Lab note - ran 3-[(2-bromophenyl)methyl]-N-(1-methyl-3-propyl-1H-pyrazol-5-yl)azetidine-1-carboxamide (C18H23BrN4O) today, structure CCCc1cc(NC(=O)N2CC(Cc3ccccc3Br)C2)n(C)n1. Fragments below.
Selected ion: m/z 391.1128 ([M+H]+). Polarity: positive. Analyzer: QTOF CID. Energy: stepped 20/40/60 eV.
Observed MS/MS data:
STRONG: m/z 166.098
MEDIUM: m/z 124.051, 226.023, 391.114
WEAK: m/z 137.059
